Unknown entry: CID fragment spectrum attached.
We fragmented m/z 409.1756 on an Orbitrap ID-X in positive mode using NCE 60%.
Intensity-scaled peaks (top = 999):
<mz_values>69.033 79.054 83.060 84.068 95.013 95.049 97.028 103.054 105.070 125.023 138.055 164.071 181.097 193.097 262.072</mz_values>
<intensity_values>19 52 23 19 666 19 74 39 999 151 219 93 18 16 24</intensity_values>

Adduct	[M+H]+
Neutral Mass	408.1685
Precursor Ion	C23H25N2O5+
Fragments	138.055 C7H8NO2+, 105.070 C8H9+, 95.013 C5H3O2+
Formula	C23H24N2O5
Smiles	CC(Oc1coc(CN2CCN(C(=O)c3ccco3)CC2)cc1=O)c1ccccc1
